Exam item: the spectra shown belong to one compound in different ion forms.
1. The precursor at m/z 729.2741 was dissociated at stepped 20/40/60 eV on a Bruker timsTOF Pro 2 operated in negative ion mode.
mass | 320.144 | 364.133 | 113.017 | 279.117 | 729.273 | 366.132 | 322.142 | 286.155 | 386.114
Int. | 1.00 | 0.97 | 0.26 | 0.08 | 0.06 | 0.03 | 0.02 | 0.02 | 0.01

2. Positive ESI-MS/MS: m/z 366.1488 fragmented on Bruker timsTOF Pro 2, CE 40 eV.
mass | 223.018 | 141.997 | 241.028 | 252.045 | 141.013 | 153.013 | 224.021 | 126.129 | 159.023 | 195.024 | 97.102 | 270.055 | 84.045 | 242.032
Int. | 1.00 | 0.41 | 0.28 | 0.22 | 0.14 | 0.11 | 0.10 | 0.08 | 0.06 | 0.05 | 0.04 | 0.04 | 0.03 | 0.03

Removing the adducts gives 365.1407 from 729.2741 as [2M-H]-, 365.1415 from 366.1488 as [M+H]+.
formula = C17H23N3O4S
fragments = from the [M+H]+ precursor, 252.045 C10H10N3O3S+, 153.013 C6H5N2OS+, 141.997 C5H4NO2S+, 141.013 C5H5N2OS+, 126.129 C8H16N+
smiles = C1(C(=O)NCc2nc(C(=O)O)cs2)CC(=O)N(C2CCCCCC2)C1
